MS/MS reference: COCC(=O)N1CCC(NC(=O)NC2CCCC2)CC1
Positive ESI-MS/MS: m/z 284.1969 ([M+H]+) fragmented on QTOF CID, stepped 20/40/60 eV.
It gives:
abundant, > 30 % at m/z 156.1024 [C8H14NO2+]; 173.1290 [C8H17N2O2+].
less abundant, 5–30 % at m/z 84.0811 [C5H10N+]; 86.0967 [C5H12N+]; 96.0810 [C6H10N+]; 98.0967 [C6H12N+]; 102.0553 [C4H8NO2+]; 128.1073 [C7H14NO+]; 199.1081 [C9H15N2O3+]; 284.1969 [C14H26N3O3+].
low abundance, ≤ 5 % at m/z 69.0700 [C5H9+]; 70.0654 [C4H8N+]; 82.0658 [C5H8N+]; 139.0869 [C7H11N2O+].
CCS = 168.5
